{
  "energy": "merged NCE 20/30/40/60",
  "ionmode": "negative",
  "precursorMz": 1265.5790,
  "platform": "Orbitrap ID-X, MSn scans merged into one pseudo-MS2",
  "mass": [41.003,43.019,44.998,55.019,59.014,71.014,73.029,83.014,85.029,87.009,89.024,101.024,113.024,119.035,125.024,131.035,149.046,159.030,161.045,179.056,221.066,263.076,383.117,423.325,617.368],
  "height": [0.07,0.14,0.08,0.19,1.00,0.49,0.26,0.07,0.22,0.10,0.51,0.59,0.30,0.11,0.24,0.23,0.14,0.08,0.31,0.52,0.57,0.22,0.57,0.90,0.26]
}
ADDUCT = [M-H]-
FORMULA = C59H94O29
FRAGMENTS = 221.066 C8H13O7-, 101.024 C4H5O3-, 59.014 C2H3O2-
DIAGNOSTIC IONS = 113.024 = hexuronic-acid or hexose ring fragment; 59.014 = acetate or sugar cross-ring ion
GROUPS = carboxylic acid; ester; alcohol; glycoside
SMILES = CC1(C)CCC2(C(=O)OC3OC(COC4OC(CO)C(O)C(O)C4OC4OC(CO)C(O)C(O)C4O)C(O)C(OC4OC(CO)C(O)C(O)C4O)C3O)CCC3(C)C(=CCC4C5(C)CCC(OC6OCC(O)C(O)C6O)C(C)(C(=O)O)C5CCC43C)C2C1
REPORTED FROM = Dianthus versicolor, Dianthus japonicus, Dianthus chinensis
